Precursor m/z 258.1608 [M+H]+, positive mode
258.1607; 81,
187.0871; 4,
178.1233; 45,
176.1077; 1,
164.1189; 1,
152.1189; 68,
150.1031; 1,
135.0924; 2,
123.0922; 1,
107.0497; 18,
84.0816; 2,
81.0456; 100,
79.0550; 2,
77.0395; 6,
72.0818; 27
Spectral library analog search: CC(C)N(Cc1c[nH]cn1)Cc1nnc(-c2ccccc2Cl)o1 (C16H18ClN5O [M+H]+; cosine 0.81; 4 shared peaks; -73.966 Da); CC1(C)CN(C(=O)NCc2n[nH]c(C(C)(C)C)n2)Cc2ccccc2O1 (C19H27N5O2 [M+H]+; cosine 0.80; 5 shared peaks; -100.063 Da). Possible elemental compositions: C15H19N3O (+2.8 ppm), C14H24ClNO (-4.3 ppm), C10H19F4N3 (+7.8 ppm); 8 CHNOPSFCl formulas within 10 ppm. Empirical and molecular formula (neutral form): C15H19N3O. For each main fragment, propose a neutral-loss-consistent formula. 178.1233 C11H16NO+; 152.1189 C8H14N3+; 107.0497 C7H7O+; 81.0456 C4H5N2+; 72.0818 C4H10N+. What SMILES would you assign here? N1(Cc2c[nH]cn2)Cc2ccccc2OC(C)(C)C1. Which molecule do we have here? 4-[(1H-imidazol-4-yl)methyl]-2,2-dimethyl-2,3,4,5-tetrahydro-1,4-benzoxazepine. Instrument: Bruker timsTOF Pro 2. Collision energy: 20/40/60 eV combined. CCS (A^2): 157.5.
